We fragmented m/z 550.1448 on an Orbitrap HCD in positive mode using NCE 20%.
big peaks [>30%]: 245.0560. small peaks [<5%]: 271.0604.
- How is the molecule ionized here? [M+NH4]+
- Formula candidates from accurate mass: C27H20N2O10 (-1.5 ppm), C34H22F2S2 (-4.0 ppm), C25H18F5N4O2P (+4.2 ppm), C17H21FN8O9S (-5.0 ppm); 335 CHNOPSFCl formulas within 5 ppm
- Which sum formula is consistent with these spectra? C27H20N2O10
- Which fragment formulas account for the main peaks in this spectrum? 245.0560 C12H9N2O4+
- Propose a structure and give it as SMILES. O=C1C2=CC3=COC=CC(OC(=O)c4ccc(OC)c(Oc5cc(C=O)ccc5O)c4)C3N2C(=O)C(=O)N1C
- Exam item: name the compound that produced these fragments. Dethiosecoemestrin
